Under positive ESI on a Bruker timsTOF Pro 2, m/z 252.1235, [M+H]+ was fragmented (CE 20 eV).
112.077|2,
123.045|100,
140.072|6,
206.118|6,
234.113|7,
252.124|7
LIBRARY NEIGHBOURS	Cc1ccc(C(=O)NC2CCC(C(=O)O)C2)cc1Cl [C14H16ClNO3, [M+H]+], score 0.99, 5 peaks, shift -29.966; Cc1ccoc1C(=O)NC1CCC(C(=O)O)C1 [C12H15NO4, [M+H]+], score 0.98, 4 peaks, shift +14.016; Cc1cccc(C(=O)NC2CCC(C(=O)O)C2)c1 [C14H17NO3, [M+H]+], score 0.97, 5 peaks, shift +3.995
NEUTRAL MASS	251.1158
CANDIDATE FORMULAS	C13H17NO4 (+1.9 ppm), C11H19F2NOS (+2.7 ppm), C8H18ClN5O2 (+5.3 ppm), C11H22FNS2 (-6.2 ppm), C11H14FN5O (-8.0 ppm); 9 CHNOPSFCl formulas within 10 ppm
FORMULA	C13H17NO4
NEUTRAL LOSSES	H2O (water) to 234.113; CH2O2 (formic acid (or H2O + CO)) to 206.118
SMILES	CCc1ccc(C(=O)NC2CCC(C(=O)O)C2)o1
